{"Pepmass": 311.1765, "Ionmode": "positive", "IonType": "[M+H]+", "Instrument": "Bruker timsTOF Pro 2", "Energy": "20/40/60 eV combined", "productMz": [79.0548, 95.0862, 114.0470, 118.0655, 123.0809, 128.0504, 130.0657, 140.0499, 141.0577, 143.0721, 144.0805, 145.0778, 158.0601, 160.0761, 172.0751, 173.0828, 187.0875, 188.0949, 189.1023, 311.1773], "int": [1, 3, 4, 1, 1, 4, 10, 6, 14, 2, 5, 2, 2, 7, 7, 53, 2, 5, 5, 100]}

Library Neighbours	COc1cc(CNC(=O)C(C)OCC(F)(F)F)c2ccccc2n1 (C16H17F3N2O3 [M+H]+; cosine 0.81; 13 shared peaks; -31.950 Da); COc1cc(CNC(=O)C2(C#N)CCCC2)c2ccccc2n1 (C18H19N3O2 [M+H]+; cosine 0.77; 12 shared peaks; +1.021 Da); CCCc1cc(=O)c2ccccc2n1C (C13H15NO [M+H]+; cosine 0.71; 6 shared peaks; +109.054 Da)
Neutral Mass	310.1681
Formula	C19H22N2O2
Precursor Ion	C19H23N2O2+
Fragments	173.0828 C11H11NO+, 172.0751 C11H10NO+, 160.0761 C10H10NO+, 141.0577 C10H7N+, 130.0657 C9H8N+
Smiles	COc1cc(CNC(=O)C2CC23CCCC3)c2ccccc2n1
Name	N-[(2-methoxyquinolin-4-yl)methyl]spiro[2.4]heptane-1-carboxamide
